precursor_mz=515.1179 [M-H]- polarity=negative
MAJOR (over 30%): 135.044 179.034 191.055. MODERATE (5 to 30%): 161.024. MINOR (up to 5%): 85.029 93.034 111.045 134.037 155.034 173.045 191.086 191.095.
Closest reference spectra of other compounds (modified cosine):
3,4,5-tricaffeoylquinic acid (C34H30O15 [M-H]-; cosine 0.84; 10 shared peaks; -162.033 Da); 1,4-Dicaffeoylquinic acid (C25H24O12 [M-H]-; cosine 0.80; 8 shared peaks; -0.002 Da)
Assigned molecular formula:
C25H24O12
What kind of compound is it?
Organooxygen compounds / Alcohols and polyols
Classification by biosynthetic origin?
Shikimates and Phenylpropanoids / Phenylpropanoids (C6-C3) / Cinnamic acids and derivatives
Write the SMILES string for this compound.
O=C(C=Cc1ccc(O)c(O)c1)OC1CC(O)(C(=O)O)CC(OC(=O)C=Cc2ccc(O)c(O)c2)C1O
Compound:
Dicaffeoylquinic acid
Natural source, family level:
Asteraceae
Instrument:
Orbitrap ID-X
Energy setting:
NCE 60
